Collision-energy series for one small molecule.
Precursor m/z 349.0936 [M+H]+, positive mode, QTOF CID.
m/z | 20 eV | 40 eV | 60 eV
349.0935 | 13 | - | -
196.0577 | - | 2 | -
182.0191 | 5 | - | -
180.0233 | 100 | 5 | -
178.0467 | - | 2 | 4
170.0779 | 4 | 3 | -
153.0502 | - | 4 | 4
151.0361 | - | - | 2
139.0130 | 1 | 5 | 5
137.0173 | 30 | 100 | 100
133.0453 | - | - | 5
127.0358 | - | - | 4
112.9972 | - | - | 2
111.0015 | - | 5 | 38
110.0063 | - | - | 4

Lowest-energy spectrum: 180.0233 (C7H6N3OS+) on top. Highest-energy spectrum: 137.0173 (C6H5N2S+) on top.
FRAGMENTS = 180.0233 C7H6N3OS+, 137.0173 C6H5N2S+
FORMULA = C16H14F2N4OS
NAME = 5,8-difluoro-N-({imidazo[2,1-b][1,3]thiazol-6-yl}methyl)-1,2,3,4-tetrahydroisoquinoline-2-carboxamide
SMILES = O=C(NCc1cn2ccsc2n1)N1CCc2c(F)ccc(F)c2C1
